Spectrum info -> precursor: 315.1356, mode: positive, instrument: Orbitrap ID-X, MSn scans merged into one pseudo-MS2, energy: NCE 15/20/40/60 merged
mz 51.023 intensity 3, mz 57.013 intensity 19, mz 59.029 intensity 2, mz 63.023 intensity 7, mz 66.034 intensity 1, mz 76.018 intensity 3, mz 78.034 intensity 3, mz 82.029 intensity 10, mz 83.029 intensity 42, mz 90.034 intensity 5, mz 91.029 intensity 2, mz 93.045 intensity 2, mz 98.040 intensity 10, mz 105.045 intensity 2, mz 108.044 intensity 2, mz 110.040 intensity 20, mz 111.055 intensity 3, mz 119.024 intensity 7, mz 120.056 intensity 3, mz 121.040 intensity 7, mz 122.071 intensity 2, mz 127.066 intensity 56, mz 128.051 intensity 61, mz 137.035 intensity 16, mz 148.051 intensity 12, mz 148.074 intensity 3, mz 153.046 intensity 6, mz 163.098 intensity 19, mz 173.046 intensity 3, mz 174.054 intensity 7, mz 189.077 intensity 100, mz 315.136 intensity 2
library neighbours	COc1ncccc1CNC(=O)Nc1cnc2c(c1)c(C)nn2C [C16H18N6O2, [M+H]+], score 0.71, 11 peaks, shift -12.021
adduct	[M+H]+
candidate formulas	C15H15FN6O (-2.6 ppm), C10H24ClN4O3P (+2.8 ppm), C17H18F4O (-3.4 ppm); 26 CHNOPSFCl formulas within 5 ppm
formula	C15H15FN6O
fragments	189.077 C9H9N4O+; 127.066 C6H8FN2+; 110.040 C6H5FN+
smiles	Cc1nn(C)c2ncc(NC(=O)NCc3ncccc3F)cc12
